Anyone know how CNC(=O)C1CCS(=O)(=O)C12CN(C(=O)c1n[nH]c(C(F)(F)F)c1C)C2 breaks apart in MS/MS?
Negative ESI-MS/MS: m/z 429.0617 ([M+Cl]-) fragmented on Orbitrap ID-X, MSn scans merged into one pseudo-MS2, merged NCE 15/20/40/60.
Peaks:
- major (30-100%): 149.0326 [C5H4F3N2-] 393.0847 [C14H16F3N4O4S-]
- moderate (5-30%): 41.9981 [CNO-] 75.9999 79.0297 [C4H3N2-] 129.0265 [C5H3F2N2-] 192.0384 204.0382 327.1069 [C14H14F3N4O2-] 329.1226 [C14H16F3N4O2-]
- minor (0-5%): 63.9619 [O2S-] 68.9953 [CF3-]
